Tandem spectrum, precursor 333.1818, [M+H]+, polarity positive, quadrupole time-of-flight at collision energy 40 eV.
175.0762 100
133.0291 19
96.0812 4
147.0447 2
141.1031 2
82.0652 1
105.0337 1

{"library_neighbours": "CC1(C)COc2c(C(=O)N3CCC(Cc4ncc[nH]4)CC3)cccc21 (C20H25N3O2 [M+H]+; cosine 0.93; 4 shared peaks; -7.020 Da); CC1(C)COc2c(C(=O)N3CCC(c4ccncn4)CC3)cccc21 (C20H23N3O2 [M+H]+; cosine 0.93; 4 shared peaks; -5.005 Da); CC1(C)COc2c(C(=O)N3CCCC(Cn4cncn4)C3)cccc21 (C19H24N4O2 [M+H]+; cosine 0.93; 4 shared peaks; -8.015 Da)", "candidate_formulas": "C11H24N8O2S (+0.7 ppm), C18H30ClFS (+1.3 ppm), C18H24N2O4 (+2.8 ppm), C11H21FN8O3 (+7.4 ppm), C23H24O2 (-9.4 ppm); 35 CHNOPSFCl formulas within 10 ppm", "formula": "C18H24N2O4", "smiles": "CC1(C)COc2c(C(=O)N3CCCC(O)(CC(N)=O)C3)cccc21"}
